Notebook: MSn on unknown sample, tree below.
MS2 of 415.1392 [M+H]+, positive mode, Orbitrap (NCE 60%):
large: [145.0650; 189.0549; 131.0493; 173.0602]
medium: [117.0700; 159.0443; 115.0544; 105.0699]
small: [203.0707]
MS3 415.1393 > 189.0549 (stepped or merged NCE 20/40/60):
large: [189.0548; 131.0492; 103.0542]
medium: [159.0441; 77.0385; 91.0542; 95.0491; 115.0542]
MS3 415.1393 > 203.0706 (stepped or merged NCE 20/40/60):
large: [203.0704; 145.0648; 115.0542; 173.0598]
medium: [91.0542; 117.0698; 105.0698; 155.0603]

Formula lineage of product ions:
C22H23O8+ -(C11H14O5)-> C11H9O3+
C22H23O8+ -(C10H12O5)-> C12H11O3+
From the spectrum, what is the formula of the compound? C22H22O8. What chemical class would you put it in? Lignans, neolignans and related compounds / Lignan lactones. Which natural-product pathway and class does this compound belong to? Shikimates and Phenylpropanoids; Lignans. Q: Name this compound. beta-Peltatin. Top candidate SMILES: O(C)c1cc(C2c3cc4c(c(O)c3CC3COC(=O)C32)OCO4)cc(OC)c1OC.
